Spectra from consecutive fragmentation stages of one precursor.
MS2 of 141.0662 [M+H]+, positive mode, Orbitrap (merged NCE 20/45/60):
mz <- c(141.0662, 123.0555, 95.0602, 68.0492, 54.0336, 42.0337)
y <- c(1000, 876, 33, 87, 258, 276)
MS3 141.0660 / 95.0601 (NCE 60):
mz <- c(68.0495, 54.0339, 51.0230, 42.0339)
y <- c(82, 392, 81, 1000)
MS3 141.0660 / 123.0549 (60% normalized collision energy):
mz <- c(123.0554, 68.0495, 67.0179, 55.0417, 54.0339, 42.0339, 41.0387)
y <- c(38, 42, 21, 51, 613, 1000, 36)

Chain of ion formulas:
C6H9N2O2+, minus CH2O2 gives C5H7N2+
C6H9N2O2+, minus H2O gives C6H7N2O+
Formula	C6H8N2O2
Smiles	Cc1cn(C)nc1C(=O)O
